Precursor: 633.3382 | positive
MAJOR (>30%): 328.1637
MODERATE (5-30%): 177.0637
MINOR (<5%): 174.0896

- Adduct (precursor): [2M+Na]+
- MolecularFormula: C16H23N3O3
- Groups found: lactam, methoxy, urea, benzene ring
- Best-matching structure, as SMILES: COc1ccccc1CN(C)C(=O)NC1CCCCNC1=O
- Instrument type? Bruker timsTOF Pro 2
- Collision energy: 20/40/60 eV combined
- CCS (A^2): 247.0
